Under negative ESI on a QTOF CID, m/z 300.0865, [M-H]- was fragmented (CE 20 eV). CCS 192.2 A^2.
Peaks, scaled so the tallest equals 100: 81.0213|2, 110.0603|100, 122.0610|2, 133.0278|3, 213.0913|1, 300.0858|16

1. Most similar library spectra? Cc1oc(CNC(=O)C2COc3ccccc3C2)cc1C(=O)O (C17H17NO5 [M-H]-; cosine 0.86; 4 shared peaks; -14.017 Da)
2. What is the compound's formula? C16H15NO5
3. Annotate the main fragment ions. 110.0603 C6H8NO-
4. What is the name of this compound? 5-{[(2,3-dihydro-1-benzofuran-3-yl)formamido]methyl}-2-methylfuran-3-carboxylic acid
5. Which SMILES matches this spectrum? Cc1oc(CNC(=O)C2COc3ccccc32)cc1C(=O)O
